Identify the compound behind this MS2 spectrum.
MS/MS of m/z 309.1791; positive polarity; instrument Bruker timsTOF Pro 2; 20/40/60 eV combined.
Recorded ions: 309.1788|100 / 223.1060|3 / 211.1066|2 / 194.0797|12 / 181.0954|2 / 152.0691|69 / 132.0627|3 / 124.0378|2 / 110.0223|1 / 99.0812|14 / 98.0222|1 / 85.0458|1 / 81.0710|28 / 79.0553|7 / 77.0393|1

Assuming [M+H]+, what neutral mass results? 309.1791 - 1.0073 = 308.1718 Da.
Tolerance 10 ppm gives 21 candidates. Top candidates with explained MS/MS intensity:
C14H23F3N2O2 +2.1 ppm, 100%
C10H25N6O3P -2.4 ppm, 98%
C12H20N8O2 +2.9 ppm, 99%
Equal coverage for C14H23F3N2O2 and C12H20N8O2 in the MS/MS; the formula we report is C14H23F3N2O2 (+2.1 ppm, RDBE 3).
Candidate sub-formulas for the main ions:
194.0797 C8H11F3NO+, loss of C6H13NO
152.0691 C6H9F3N+, loss of C8H15NO2
99.0812 C6H11O+, loss of C8H13F3N2O
81.0710 C6H9+, loss of C8H15F3N2O2
Explained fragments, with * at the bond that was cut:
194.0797 *C1CCC(C(F)(F)F)N(C(C)=O)C1
152.0691 *C1CCC(C(F)(F)F)N(*)C1
99.0812 *C1CCCOCC1
This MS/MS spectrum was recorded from CC(=O)N1CC(NC2CCCOCC2)CCC1C(F)(F)F, which has the formula C14H23F3N2O2.
